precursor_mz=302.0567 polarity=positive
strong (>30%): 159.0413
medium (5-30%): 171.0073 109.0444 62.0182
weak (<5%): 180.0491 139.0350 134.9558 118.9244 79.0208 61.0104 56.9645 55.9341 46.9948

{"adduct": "[M+H]+", "candidate_formulas": "C12H10F3N3OS (-0.8 ppm), C8H16ClN3O5S (-1.6 ppm), C13H11F3NO2P (+4.9 ppm); 28 CHNOPSFCl formulas within 5 ppm", "formula": "C12H10F3N3OS", "smiles": "Cc1n[nH]c(SCc2cccc(C(F)(F)F)c2)nc1=O", "instrument": "Orbitrap ID-X", "collision_energy": "60% (normalized)"}
